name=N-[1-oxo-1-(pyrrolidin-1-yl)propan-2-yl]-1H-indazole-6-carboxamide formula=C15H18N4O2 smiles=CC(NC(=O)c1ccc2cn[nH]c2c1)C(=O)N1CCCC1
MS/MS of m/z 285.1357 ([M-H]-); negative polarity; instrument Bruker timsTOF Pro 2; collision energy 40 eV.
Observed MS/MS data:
high at m/z 116.038,117.046,186.067,214.062.
mid at m/z 142.041,143.062,144.033,155.049,170.073,171.044,172.052,199.038,285.136.
low at m/z 160.051.
